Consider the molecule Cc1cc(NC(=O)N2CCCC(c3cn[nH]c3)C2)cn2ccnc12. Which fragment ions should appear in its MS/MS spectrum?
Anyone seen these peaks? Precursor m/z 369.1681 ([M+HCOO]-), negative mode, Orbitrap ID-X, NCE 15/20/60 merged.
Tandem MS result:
strong (>30%): 150.103 323.163
medium (5-30%): 44.998 146.072 172.051
weak (<5%): 41.998
